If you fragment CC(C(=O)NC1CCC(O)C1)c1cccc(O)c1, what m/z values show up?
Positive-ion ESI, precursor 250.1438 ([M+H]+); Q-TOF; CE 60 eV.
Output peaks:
intense (30-100%):
77.0389 [C6H5+]; 91.0545 [C7H7+]; 103.0546 [C8H7+]; 121.0653 [C8H9O+]
moderate (5-30%):
67.0550 [C5H7+]; 93.0698 [C7H9+]
faint (0-5%):
65.0390 [C5H5+]; 102.0465 [C8H6+]
